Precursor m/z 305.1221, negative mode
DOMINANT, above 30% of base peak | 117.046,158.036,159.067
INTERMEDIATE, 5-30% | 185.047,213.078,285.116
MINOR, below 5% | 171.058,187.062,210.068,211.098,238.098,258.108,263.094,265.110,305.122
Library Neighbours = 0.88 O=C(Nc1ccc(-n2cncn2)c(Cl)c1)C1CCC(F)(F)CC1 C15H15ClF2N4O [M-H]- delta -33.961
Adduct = [M-H]-
Neutral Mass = 306.1292
Formula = C15H16F2N4O
Neutral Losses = FH (hydrogen fluoride) to 285.116
Rdbe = 9
Smiles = n1cnn(-c2ccc(NC(=O)C3CCC(F)(F)CC3)cc2)c1
Instrument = Bruker timsTOF Pro 2
Collision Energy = 40 eV
Ccs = 173.0
